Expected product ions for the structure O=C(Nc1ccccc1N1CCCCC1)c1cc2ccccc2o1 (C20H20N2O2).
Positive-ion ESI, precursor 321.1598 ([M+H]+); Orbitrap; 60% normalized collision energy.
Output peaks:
#m/z, Relative
89.0383, 11
91.0539, 12
131.0489, 7
145.0282, 100
147.0439, 10
171.0917, 52
173.1075, 14
175.1231, 19
